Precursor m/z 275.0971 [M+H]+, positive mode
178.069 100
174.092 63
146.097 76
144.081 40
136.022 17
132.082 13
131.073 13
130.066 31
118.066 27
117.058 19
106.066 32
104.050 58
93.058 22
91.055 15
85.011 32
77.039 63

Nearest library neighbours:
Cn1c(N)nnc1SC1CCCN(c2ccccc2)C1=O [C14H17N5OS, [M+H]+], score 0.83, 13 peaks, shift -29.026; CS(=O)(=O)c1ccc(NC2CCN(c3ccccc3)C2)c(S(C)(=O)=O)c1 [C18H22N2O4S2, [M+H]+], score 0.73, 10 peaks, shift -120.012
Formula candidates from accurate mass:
C11H21Cl2FO2 (-1.6 ppm), C13H14N4OS (+3.6 ppm), C9H19FO6S (+4.3 ppm); 33 CHNOPSFCl formulas within 10 ppm
Give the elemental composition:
C13H14N4OS
Identify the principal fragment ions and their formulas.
178.069 C10H12NS+, 174.092 C11H12NO+, 146.097 C10H12N+, 144.081 C10H10N+, 106.066 C7H8N+, 104.050 C7H6N+, 85.011 C4H5S+, 77.039 C6H5+
Diagnostic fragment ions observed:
77.039 = phenyl
Contained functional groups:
lactam; thioether; benzene ring
Report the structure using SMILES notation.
O=C1C(Sc2nnc[nH]2)CCCN1c1ccccc1
Instrument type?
Bruker timsTOF Pro 2
CE:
60 eV
